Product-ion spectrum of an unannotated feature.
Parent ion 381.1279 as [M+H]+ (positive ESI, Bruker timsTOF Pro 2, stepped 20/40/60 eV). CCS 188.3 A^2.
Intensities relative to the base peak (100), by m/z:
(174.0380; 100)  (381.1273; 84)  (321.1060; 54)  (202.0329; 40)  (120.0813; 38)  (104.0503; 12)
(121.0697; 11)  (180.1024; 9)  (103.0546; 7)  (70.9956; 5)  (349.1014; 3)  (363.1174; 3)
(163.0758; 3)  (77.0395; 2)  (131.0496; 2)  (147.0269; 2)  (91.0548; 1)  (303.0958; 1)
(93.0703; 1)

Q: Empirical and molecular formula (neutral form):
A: C21H20N2O3S
Q: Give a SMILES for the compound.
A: COC(=O)C(Cc1ccccc1)NC(=O)Cc1csc(-c2ccccc2)n1
